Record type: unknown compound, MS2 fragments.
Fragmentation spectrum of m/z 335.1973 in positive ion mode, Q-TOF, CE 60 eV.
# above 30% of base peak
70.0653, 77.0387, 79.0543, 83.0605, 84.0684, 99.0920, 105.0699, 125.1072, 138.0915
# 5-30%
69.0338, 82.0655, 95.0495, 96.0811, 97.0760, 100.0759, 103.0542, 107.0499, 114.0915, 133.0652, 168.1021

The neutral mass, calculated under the [M+H]+ assumption, is 335.1973 - 1.0073 = 334.1900 Da.
Formula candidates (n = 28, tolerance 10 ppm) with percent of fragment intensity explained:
C11H26N8O2S +0.2 ppm, 94%
C18H26N2O4 +2.3 ppm, 100%
C16H23FN6O -5.1 ppm, 100%
C12H27N6O3P +5.4 ppm, 94%
Candidate C18H26N2O4 preferred (+2.3 ppm, RDBE 7); candidates such as C16H23FN6O achieve the same coverage only with more heteroatom kinds.
Fragment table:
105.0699 C8H9+, loss of C10H18N2O4
99.0920 C5H11N2+, loss of C13H16O4
84.0684 C4H8N2+, loss of C14H19O4
77.0387 C6H5+, loss of C12H22N2O4; phenyl
70.0653 C4H8N+, loss of C14H19NO4
Bond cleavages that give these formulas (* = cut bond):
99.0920 *CN1CCN(*)CC1
84.0684 *N1CCN(*)CC1
77.0387 *c1ccccc1
Structure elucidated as O=C(C1CCOC1)N1CCN(CC(O)COc2ccccc2)CC1; its formula is C18H26N2O4.
